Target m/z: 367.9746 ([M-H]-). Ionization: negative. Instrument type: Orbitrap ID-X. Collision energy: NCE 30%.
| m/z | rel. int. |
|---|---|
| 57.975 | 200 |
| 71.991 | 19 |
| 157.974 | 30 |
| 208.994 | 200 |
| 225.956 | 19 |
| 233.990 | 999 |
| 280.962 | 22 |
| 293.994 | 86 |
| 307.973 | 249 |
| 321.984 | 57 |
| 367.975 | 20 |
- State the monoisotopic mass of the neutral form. 368.9831
- PRECURSOR_FORMULA: C14H11ClN3OS3-
- Fragment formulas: 307.973 C12H7ClN3OS2-; 293.994 C12H9ClN3S2-; 208.994 C9H6ClN2S-; 157.974 C5H4NOS2-; 57.975 CNS-
- Calculated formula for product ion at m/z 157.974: C5H4NOS2-
- Anyone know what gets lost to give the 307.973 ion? C2H4S
- Best-fit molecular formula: C14H12ClN3OS3
- rdbe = 10
- Functional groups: amide; thioether; benzene ring; thiazole; aryl chloride
- Which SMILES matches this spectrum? O=C(CSC1=NCCS1)Nc1nc(-c2ccc(Cl)cc2)cs1
- Name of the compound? N-[4-(4-chlorophenyl)-1,3-thiazol-2-yl]-2-(4,5-dihydro-1,3-thiazol-2-ylsulfanyl)acetamide
